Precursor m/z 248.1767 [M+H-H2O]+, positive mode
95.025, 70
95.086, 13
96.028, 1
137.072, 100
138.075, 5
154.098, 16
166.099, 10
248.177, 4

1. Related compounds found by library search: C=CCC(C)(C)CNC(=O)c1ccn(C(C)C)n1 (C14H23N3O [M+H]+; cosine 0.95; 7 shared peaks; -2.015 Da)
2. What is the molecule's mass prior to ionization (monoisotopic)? 265.1790
3. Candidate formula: C14H23N3O2
4. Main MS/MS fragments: 154.098 C7H12N3O+; 137.072 C7H9N2O+; 95.025 C4H3N2O+
5. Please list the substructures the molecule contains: amide; alcohol; pyrazole
6. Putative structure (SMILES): CC(C)n1ccc(C(=O)NCC2(O)CCCC2C)n1
7. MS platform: Bruker timsTOF Pro 2
8. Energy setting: 20/40/60 eV combined
9. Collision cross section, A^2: 165.6
